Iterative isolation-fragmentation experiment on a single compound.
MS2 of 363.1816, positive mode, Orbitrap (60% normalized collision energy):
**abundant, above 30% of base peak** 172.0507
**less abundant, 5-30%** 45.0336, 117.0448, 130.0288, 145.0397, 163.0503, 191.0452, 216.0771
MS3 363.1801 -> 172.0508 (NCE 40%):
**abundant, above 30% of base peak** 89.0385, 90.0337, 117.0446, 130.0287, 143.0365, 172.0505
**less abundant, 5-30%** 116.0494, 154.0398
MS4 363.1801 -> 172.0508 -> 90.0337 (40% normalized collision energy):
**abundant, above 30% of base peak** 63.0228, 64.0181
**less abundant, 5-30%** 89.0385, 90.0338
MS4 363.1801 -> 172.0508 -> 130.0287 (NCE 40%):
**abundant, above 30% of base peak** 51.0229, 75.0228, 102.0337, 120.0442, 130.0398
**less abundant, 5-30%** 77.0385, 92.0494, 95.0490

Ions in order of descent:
C21H23N4O2+ -(C12H17NO)-> C9H6N3O+ -(CH2N2)-> C8H4NO+
- What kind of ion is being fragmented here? [M+H]+
- What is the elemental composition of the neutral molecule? C21H22N4O2
- Resolved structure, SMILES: CCc1ccc(C2CNCCN2C(=O)c2n[nH]c(=O)c3ccccc23)cc1
